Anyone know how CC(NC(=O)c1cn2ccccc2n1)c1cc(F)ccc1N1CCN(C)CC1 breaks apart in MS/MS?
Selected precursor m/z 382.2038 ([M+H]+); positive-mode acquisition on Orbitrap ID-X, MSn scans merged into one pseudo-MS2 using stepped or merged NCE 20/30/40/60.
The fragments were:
+++ (above 30% of base peak): [221.1451 [C13H18FN2+], 70.0651 [C4H8N+], 163.0502]
++ (5-30%): [178.1027 [C11H13FN+], 188.0820 [C10H10N3O+], 382.2040 [C21H25FN5O+], 42.0339 [C2H4N+], 206.1215 [C12H15FN2+], 162.0713 [C10H9FN+], 117.0447 [C7H5N2+], 90.0338 [C6H4N+], 148.0556 [C9H7FN+], 135.0553, 150.0713 [C9H9FN+], 136.0557 [C8H7FN+], 163.0792 [C10H10FN+], 149.0635 [C9H8FN+], 135.0478 [C8H6FN+]]
+ (below 5%): [164.0871 [C10H11FN+], 109.0448 [C7H6F+]]
